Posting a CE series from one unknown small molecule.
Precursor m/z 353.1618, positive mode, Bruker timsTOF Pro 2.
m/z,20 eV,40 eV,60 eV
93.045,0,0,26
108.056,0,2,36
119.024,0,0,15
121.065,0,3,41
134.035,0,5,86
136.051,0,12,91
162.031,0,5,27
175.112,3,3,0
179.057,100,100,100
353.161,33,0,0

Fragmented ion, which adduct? [M+H]+
Molecular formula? C19H20N4O3
Name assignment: N-[1-(4-methoxyphenyl)cyclopentyl]-2-oxo-1H,2H,3H-imidazo[4,5-b]pyridine-6-carboxamide
Write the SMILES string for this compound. COc1ccc(C2(NC(=O)c3cnc4[nH]c(=O)[nH]c4c3)CCCC2)cc1
